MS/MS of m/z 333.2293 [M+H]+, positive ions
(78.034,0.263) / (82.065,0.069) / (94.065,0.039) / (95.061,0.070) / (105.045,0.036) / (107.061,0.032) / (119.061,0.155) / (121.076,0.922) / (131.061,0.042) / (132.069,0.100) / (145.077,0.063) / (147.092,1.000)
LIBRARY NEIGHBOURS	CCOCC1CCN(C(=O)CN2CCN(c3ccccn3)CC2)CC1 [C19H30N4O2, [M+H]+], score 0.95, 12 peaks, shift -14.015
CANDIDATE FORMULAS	C18H28N4O2 (+2.4 ppm), C16H33N2O3P (-2.6 ppm), C18H36OS2 (+3.8 ppm), C13H26F2N8 (-8.5 ppm); 15 CHNOPSFCl formulas within 10 ppm
FORMULA	C18H28N4O2
SMILES	CC1(NC(=O)CCN2CCN(c3ccccn3)CC2)CCOCC1
INSTRUMENT	Bruker timsTOF Pro 2
COLLISION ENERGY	60 eV
CCS	189.5
